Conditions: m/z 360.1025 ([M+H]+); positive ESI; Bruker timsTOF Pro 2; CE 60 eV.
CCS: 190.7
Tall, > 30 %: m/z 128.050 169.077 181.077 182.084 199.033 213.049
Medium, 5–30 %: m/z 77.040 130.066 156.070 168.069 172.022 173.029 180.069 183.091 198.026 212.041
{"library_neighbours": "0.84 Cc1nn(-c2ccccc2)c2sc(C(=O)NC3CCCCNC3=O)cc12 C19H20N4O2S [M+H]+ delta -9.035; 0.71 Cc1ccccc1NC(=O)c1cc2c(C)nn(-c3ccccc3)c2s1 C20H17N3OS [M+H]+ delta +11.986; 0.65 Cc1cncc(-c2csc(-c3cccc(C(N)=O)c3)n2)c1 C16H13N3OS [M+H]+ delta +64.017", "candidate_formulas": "C17H17N3O4S (+3.5 ppm), C7H18F5N7S2 (-9.2 ppm), C15H17N7S2 (-9.6 ppm); 102 CHNOPSFCl formulas within 10 ppm", "formula": "C17H17N3O4S", "fragments": "213.049 C12H9N2S+; 212.041 C12H8N2S+; 199.033 C11H7N2S+", "smiles": "COC(=O)C(O)CNC(=O)c1cc2c(C)nn(-c3ccccc3)c2s1"}
